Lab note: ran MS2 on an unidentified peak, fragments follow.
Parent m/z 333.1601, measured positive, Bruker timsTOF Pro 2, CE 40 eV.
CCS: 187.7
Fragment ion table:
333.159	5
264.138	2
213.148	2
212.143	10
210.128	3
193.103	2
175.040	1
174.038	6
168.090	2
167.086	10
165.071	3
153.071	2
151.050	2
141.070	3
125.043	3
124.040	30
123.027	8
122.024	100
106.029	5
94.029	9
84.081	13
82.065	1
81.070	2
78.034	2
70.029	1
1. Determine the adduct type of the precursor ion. [M+H]+
2. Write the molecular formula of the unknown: C21H20N2O2
3. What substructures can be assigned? amide, phenol, benzene ring, pyridine, piperidine
4. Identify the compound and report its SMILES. O=C(c1ccc(O)nc1)N1CCC(c2cccc3ccccc23)CC1
